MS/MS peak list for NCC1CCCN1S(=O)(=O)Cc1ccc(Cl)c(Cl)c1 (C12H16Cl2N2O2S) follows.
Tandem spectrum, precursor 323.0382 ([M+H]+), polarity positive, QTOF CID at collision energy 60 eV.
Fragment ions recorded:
high (over 30%):
123.0006; 158.9770 [C7H5Cl2+]
mid (5 to 30%):
89.0398 [C7H5+]; 99.0003; 118.0332 [C4H8NOS+]; 124.0081 [C7H5Cl+]; 132.9616
CCS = 167.2
